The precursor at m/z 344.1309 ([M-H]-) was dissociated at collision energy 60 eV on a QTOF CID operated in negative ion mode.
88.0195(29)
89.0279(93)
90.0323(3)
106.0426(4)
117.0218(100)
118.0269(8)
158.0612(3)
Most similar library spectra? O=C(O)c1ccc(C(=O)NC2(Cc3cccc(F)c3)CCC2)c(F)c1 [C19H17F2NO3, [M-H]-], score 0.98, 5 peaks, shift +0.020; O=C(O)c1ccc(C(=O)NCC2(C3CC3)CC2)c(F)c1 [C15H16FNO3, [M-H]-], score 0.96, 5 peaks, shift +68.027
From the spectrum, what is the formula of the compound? C19H20FNO4
Which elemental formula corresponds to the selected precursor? C19H19FNO4-
Structural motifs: carboxylic acid, amide, methoxy, benzene ring, aryl fluoride
Deduced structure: COc1ccccc1CC(C)(C)NC(=O)c1ccc(C(=O)O)cc1F
